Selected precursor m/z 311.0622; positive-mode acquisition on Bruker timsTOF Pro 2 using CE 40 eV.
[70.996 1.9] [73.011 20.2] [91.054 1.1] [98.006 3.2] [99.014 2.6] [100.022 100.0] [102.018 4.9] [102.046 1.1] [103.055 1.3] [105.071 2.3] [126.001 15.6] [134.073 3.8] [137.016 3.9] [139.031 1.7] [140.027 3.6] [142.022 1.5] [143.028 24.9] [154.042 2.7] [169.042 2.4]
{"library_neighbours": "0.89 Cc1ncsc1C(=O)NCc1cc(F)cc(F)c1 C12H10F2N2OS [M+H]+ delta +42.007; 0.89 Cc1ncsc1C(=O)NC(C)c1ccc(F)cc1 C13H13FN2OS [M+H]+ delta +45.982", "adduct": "[M+H]+", "formula": "C14H15ClN2O2S", "rdbe": "8", "smiles": "COCC(NC(=O)c1scnc1C)c1ccc(Cl)cc1"}
